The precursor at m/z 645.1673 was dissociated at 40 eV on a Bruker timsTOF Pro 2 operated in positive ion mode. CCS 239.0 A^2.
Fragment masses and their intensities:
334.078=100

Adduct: [2M+Na]+
What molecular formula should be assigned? C14H12F3N3O2
